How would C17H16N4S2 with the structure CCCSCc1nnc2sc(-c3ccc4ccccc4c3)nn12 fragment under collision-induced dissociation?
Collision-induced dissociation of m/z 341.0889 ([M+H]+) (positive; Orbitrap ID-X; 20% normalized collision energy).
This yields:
strong (>30%): 265.0542 341.0885
medium (5-30%): 83.9897 136.0754
